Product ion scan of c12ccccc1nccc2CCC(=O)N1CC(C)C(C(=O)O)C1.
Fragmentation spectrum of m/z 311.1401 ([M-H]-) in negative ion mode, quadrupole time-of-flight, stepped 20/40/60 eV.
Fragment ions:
128.0503 8
128.0715 56
154.0660 8
156.0820 26
199.0882 20
267.1508 58
311.1401 100
Collision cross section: 178.7
